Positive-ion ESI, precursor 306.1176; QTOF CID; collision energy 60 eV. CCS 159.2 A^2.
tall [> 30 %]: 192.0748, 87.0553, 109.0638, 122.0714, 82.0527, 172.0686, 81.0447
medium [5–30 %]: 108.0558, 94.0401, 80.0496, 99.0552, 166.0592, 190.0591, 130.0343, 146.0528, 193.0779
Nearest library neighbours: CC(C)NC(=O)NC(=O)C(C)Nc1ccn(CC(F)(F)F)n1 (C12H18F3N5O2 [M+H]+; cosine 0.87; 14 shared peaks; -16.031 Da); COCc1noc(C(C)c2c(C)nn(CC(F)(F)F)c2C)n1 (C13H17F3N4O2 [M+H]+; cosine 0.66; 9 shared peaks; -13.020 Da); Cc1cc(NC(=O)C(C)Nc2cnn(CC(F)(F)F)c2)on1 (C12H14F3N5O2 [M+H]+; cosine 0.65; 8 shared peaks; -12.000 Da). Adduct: [M+H]+. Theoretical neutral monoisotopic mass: 305.1100. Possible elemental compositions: C12H18F2N3O2P (-0.5 ppm), C11H14F3N5O2 (+1.2 ppm), C13H17F2NO5 (+9.3 ppm), C10H22Cl2FN3O2 (+9.9 ppm); 36 CHNOPSFCl formulas within 10 ppm. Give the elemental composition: C11H14F3N5O2. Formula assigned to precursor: C11H15F3N5O2+. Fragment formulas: 192.0748 C7H9F3N3+; 172.0686 C7H8F2N3+; 122.0714 C6H8N3+; 108.0558 C5H6N3+; 94.0401 C4H4N3+; 87.0553 C3H7N2O+; 82.0527 C4H6N2+; 81.0447 C4H5N2+. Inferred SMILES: CC(Nc1ccn(CC(F)(F)F)n1)C(=O)N1CCNC1=O.
